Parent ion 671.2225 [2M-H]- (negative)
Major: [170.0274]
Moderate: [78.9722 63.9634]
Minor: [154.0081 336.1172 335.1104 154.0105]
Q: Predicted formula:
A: C16H20N2O4S
Q: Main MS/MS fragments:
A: 170.0274 C7H8NO2S-, 78.9722 HNO2S-, 63.9634 O2S-
Q: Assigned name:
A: 2,4,5-trimethyl-N-[2-(4-sulfamoylphenyl)ethyl]furan-3-carboxamide
Q: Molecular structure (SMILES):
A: Cc1oc(C)c(C(=O)NCCc2ccc(S(N)(=O)=O)cc2)c1C
Q: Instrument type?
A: Bruker timsTOF Pro 2
Q: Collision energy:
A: 60 eV
Q: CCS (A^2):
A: 244.7
